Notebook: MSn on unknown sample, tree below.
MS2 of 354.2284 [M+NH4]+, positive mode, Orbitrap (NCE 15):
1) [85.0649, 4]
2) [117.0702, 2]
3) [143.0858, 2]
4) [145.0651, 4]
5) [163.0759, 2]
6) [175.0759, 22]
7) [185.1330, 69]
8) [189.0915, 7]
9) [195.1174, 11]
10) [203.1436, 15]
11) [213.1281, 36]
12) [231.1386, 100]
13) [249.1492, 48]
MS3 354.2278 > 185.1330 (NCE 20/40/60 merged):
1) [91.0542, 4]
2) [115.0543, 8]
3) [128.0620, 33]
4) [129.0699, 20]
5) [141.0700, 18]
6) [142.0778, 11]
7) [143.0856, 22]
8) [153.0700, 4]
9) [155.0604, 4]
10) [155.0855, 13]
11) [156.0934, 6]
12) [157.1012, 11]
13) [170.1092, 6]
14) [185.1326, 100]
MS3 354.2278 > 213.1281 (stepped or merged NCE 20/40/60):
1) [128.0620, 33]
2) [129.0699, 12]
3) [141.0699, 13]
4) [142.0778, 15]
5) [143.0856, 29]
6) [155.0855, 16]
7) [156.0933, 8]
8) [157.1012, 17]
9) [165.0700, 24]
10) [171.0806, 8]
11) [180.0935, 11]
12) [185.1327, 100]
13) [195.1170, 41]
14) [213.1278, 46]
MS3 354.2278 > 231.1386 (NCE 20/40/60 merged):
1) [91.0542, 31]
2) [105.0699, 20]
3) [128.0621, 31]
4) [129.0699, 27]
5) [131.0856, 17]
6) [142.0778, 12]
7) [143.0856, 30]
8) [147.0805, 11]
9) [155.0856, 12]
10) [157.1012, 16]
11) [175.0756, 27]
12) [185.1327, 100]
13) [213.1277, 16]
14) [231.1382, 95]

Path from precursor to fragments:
C19H32NO5+ -(C5H15NO5)-> C14H17+
C19H32NO5+ -(C4H15NO4)-> C15H17O+
C19H32NO5+ -(C4H13NO3)-> C15H19O2+
1. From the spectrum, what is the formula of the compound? C19H28O5
2. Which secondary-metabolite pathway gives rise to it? Terpenoids; Sesquiterpenoids
3. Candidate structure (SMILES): C=C1C(=O)OC2CC(C)=C(C(C)CCCO)C(OC(=O)C(C)C)C12
4. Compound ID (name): 6-O-Isobutyrylbritannilactone
